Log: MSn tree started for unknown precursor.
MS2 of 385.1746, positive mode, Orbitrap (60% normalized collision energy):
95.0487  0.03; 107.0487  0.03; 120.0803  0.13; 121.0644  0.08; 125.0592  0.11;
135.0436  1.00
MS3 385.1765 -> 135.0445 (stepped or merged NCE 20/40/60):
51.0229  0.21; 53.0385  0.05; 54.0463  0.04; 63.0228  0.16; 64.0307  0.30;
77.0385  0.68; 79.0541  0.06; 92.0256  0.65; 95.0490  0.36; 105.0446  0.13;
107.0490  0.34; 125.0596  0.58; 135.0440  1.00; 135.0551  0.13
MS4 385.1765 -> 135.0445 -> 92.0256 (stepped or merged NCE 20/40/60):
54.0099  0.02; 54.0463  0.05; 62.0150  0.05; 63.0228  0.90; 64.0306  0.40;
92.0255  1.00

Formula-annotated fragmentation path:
C21H25N2O5+ -(C13H18N2O3)-> C8H7O2+ -(C2H3O)-> C6H4O+
So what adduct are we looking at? [M+H]+. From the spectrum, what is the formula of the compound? C21H24N2O5. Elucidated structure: COC(=O)C(Cc1ccccc1)NC(=O)CCNC(=O)c1cccc(OC)c1.
